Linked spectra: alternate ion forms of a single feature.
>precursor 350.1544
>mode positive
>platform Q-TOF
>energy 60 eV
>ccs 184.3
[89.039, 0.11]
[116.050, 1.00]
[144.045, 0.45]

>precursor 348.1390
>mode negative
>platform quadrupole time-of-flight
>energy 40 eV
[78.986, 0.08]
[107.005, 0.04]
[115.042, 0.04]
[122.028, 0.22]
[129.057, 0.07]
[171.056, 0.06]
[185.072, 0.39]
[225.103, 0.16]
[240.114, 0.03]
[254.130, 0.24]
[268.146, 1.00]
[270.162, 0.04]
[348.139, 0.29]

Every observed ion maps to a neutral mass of 349.1471 from 350.1544 as [M+H]+; 349.1463 from 348.1390 as [M-H]-.
Molecular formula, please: C17H23N3O3S
Major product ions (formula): from the [M+H]+ precursor, 144.045 C9H6NO+; 116.050 C8H6N+
Propose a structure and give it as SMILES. CCN(C1CCN(C(=O)c2ccc3cc[nH]c3c2)CC1)S(C)(=O)=O
Annotated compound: N-ethyl-N-[1-(1H-indole-6-carbonyl)piperidin-4-yl]methanesulfonamide
